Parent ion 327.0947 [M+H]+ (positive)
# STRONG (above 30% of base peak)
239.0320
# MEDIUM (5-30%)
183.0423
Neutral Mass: 326.0878
Formula: C15H13F3N2O3
Fragments: 239.0320 C12H6F3O2+, 183.0423 C10H6F3+
Groups: amide, benzene ring, furan, trifluoromethyl
Smiles: CNC(=O)CNC(=O)c1ccc(-c2cccc(C(F)(F)F)c2)o1
Instrument: Bruker timsTOF Pro 2
Collision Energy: 40 eV
Ccs: 176.5
